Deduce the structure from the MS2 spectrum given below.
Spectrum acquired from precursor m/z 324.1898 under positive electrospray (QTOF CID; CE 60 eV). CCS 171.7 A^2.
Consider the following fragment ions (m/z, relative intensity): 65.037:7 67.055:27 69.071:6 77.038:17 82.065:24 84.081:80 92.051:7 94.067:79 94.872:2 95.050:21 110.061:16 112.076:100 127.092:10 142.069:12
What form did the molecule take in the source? [M+H]+. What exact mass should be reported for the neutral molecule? 323.1821. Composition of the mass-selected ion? C14H25F3N3O2+. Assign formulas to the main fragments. 112.076 C6H10NO+; 84.081 C5H10N+; 82.065 C5H8N+; 77.038 C6H5+; 67.055 C5H7+. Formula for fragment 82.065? C5H8N+. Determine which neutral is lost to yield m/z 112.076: C8H15F3N2O. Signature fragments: 84.081 = tetrahydropyridinium (piperidine type). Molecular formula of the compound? C14H24F3N3O2. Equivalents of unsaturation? 3. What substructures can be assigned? amide; urea; piperidine; trifluoromethyl. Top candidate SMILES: C(=O)(NC(CC(C)(C)C)C(F)(F)F)N1CCC(C(N)=O)CC1.
